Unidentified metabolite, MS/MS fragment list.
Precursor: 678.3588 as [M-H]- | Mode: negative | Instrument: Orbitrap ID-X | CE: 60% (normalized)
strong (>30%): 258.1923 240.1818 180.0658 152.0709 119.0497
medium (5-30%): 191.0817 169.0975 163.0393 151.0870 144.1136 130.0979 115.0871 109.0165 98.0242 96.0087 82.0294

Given [M-H]-, one obtains M = 678.3588 + 1.0073 = 679.3661 Da.
A 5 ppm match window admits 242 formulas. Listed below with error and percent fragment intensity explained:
C29H52F6N5O4P -0.1 ppm, 100%
C31H53N9O4S2 -0.2 ppm, 100%
C36H47F2N7O4 +0.5 ppm, 100%
C27H50FN9O10 -0.6 ppm, 100%
C30H49N9O9 +1.1 ppm, 100%
Rather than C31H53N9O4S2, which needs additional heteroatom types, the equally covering C30H49N9O9 is selected (+1.1 ppm, RDBE 11).
Assigned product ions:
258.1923 C11H24N5O2-, loss of C19H24N4O7
240.1818 C11H22N5O-, loss of C19H26N4O8
191.0817 C10H11N2O2-, loss of C20H37N7O7
180.0658 C9H10NO3-, loss of C21H38N8O6
151.0870 C8H11N2O-, loss of C22H37N7O8
119.0497 C8H7O-, loss of C22H41N9O8
98.0242 C4H4NO2-, loss of C26H44N8O7
Bond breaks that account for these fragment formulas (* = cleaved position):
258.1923 *CCCC(NC(=O)C(N)CCCN=C(N)N)C(*)=O
180.0658 *NC(Cc1ccc(O)cc1)C(=O)O
119.0497 *C(*)Cc1ccc(O)cc1
Thus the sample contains Thymopentin (C30H49N9O9), drawn as CC(C)C(NC(=O)C(CC(=O)O)NC(=O)C(CCCCN)NC(=O)C(N)CCCN=C(N)N)C(=O)NC(Cc1ccc(O)cc1)C(=O)O.
Class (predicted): Carboxylic acids and derivatives / Amino acids, peptides, and analogues
